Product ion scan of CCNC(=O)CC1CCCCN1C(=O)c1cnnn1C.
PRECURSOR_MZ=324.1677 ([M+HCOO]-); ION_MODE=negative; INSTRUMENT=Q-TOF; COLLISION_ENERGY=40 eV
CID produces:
124.077 | 100 [C7H10NO-] / 163.056 | 8 / 195.115 | 50 [C10H15N2O2-] / 248.081 | 4 / 249.082 | 2
CCS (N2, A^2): 185.2
